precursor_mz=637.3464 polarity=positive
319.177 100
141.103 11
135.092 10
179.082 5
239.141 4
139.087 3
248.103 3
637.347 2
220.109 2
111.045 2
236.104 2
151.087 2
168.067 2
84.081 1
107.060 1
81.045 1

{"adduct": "[2M+H]+", "neutral_mass": "318.1692", "formula": "C16H22N4O3", "fragments": "319.177 C16H23N4O3+, 239.141 C12H19N2O3+, 179.082 C9H11N2O2+, 141.103 C7H13N2O+, 135.092 C8H11N2+", "rdbe": "8", "smiles": "O=C1CN(C(=O)C2CCCOC2c2cn[nH]c2)CN1CC1CC1", "instrument": "Bruker timsTOF Pro 2", "collision_energy": "stepped 20/40/60 eV", "ccs": "249.3"}
